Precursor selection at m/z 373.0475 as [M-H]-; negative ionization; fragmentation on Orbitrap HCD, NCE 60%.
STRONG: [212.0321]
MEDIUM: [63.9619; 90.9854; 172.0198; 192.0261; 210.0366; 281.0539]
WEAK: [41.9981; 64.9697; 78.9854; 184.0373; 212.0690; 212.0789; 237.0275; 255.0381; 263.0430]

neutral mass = 374.0548
formula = C15H13F3N2O4S
precursor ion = C15H12F3N2O4S-
fragments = 281.0539 C13H8F3N2O2-; 192.0261 C10H4F2NO-; 184.0373 C9H5F3N-; 90.9854 C2H3O2S-; 63.9619 O2S-; 41.9981 CNO-
groups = amide, sulfone, benzene ring, pyridine, trifluoromethyl
smiles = O=C(c1cc2cccc(C(F)(F)F)c2[nH]c1=O)N1CCS(=O)(=O)CC1
